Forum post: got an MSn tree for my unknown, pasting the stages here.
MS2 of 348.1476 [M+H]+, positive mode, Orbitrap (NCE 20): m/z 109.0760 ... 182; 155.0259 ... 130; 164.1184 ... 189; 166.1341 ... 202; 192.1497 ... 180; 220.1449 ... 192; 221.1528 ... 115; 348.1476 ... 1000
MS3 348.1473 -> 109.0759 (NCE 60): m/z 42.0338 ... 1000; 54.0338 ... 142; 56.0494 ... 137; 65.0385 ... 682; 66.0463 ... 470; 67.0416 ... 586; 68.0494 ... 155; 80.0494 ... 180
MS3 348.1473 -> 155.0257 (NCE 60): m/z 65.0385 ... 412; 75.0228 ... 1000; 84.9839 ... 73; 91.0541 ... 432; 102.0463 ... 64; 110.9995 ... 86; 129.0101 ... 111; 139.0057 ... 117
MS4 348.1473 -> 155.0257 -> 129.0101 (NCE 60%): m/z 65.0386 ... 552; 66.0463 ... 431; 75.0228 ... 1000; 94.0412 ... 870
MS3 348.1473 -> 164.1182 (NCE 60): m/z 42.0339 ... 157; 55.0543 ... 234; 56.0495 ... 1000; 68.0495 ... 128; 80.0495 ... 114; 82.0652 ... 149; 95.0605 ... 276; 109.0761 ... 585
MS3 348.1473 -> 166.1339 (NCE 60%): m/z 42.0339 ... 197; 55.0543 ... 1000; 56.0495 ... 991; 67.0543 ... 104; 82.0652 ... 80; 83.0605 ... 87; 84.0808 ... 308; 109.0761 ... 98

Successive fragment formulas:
C18H23ClN3O2+ -(C12H14ClNO2)-> C6H9N2+
C18H23ClN3O2+ -(C10H15N3O)-> C8H8ClO+ -(C2H2)-> C6H6ClO+
C18H23ClN3O2+ -(C9H9ClO2)-> C9H14N3+
C18H23ClN3O2+ -(C9H7ClO2)-> C9H16N3+
1. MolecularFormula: C18H22ClN3O2
2. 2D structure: CC(Oc1ccccc1Cl)C(=O)N1CCC(c2ccnn2C)CC1
